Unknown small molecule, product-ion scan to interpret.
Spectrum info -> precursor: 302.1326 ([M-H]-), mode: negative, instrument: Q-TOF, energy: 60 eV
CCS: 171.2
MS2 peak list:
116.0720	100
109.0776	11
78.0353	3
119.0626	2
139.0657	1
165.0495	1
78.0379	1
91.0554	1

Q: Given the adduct [M-H]-, what is the neutral mass? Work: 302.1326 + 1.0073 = 303.1399 Da.
Taking C13H19F2N3O3 from the 28 candidates at 10 ppm (+1.4 ppm error, RDBE 5).
Can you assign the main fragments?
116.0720 C5H10NO2-, loss of C8H8F2N2O
109.0776 C6H9N2-, loss of C7H9F2NO3
The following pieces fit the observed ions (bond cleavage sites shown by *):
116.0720 *NC(C(=O)O)C(C)C
109.0776 *Cc1c(C)nn(*)c1C
So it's Cc1nn(C(F)F)c(C)c1CC(=O)NC(C(=O)O)C(C)C, which fits C13H19F2N3O3.
